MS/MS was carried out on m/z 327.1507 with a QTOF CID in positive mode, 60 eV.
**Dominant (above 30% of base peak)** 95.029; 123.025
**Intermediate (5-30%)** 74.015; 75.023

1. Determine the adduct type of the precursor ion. [M+H]+
2. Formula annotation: C19H19FN2O2
3. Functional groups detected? amide; benzene ring; piperidine; aryl fluoride
4. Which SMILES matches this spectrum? O=C(Nc1ccccc1)C1CCCN(C(=O)c2ccccc2F)C1
5. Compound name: 1-(2-fluorobenzoyl)-N-phenylpiperidine-3-carboxamide
